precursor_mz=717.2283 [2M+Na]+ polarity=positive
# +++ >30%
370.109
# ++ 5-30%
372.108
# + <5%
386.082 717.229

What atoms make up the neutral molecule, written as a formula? C18H21NO4S. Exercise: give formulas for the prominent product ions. 370.109 C18H21NNaO4S+. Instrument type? Bruker timsTOF Pro 2. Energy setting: 20 eV. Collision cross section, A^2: 267.8.
